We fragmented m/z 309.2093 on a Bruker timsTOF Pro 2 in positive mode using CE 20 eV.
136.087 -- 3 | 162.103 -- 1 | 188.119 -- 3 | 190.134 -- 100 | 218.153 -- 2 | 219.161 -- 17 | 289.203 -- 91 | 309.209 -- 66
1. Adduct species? [M+H]+
2. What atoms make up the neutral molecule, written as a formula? C16H25FN4O
3. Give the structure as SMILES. Cc1cc(C)nc(N2CCCC(N(C)C(=O)C(C)(C)F)C2)n1
